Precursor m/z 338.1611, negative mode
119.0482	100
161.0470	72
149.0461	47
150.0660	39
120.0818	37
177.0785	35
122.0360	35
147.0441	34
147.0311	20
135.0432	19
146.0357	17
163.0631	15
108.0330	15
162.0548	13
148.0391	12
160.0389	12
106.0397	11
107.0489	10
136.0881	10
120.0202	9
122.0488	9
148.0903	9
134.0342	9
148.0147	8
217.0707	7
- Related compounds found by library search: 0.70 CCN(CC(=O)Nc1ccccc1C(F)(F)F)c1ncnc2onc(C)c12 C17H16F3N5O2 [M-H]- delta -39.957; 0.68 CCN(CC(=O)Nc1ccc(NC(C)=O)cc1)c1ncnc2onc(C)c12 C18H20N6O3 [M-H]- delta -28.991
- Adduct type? [M-H]-
- Formulas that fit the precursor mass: C17H25NO6 (+0.6 ppm), C18H21N5O2 (-3.4 ppm), C17H26ClN3O2 (-8.8 ppm); 31 CHNOPSFCl formulas within 10 ppm
- MolecularFormula: C18H21N5O2
- Predicted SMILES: CCN(CC(=O)Nc1c(C)cccc1C)c1ncnc2onc(C)c12
- Which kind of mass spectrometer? Bruker timsTOF Pro 2
- CE: 40 eV
- CCS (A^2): 191.4
